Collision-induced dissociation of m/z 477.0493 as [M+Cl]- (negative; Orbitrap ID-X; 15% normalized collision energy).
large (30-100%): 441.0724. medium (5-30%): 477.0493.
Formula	C21H21ClF2O4S
Smiles	O=C(O)CCC1CCC(c2cc(F)ccc2F)(S(=O)(=O)c2ccc(Cl)cc2)CC1
